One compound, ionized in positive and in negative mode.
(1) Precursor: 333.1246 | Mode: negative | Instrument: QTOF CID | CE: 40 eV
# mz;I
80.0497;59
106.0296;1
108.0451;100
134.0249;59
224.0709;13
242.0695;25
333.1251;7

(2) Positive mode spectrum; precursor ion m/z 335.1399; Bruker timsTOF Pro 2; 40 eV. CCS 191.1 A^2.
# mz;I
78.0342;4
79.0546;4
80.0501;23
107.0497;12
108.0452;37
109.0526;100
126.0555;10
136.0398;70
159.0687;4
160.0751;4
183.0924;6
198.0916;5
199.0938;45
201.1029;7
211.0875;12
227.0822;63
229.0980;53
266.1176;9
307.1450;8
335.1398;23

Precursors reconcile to 334.1319 from 333.1246 as [M-H]-; 334.1326 from 335.1399 as [M+H]+.
{"formula": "C20H18N2O3", "fragments": "from the [M+H]+ precursor, 229.0980 C13H13N2O2+; 227.0822 C13H11N2O2+; 136.0398 C7H6NO2+; 109.0526 C6H7NO+; 108.0452 C6H6NO+", "smiles": "Cc1ccc(Oc2ccc(NC(=O)c3ccn(C)c(=O)c3)cc2)cc1", "name": "1-methyl-N-[4-(4-methylphenoxy)phenyl]-2-oxo-1,2-dihydropyridine-4-carboxamide"}
